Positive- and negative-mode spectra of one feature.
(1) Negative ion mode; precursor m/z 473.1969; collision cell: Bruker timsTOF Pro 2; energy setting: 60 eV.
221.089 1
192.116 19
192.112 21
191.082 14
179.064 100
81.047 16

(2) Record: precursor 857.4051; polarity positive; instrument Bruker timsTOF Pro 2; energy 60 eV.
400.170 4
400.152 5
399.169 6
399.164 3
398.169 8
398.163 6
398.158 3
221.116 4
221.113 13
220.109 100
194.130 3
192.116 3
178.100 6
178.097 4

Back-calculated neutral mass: 428.1987 from 473.1969 as [M+HCOO]-; 428.1989 from 857.4051 as [2M+H]+.
Molecular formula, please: C23H29ClN4O2. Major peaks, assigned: from the [2M+H]+ precursor, 398.163 C22H25ClN3O2+; 178.097 C9H12N3O+. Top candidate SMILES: CN1C(=O)CCC(C(=O)NCC2(c3cccc(Cl)c3)CCCC2)C1c1cnn(C)c1. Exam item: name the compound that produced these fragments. N-{[1-(3-chlorophenyl)cyclopentyl]methyl}-1-methyl-2-(1-methyl-1H-pyrazol-4-yl)-6-oxopiperidine-3-carboxamide.
